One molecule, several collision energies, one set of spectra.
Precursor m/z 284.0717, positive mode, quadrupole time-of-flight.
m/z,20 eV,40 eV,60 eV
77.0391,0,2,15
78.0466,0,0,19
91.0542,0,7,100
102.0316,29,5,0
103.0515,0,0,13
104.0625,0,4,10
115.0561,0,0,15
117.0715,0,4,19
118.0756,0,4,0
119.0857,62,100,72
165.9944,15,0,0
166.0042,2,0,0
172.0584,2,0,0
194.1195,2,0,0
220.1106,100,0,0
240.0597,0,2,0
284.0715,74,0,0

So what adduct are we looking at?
[M+Na]+
Which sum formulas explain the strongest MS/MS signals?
165.9944 C5H5NNaO2S+, 119.0857 C9H11+, 117.0715 C9H9+, 104.0625 C8H8+, 102.0316 C5H5NNa+, 91.0542 C7H7+, 77.0391 C6H5+
Top-ranked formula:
C14H15NO2S
Top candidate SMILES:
c1c(CS(=O)(=O)c2ccccn2)ccc(C)c1C
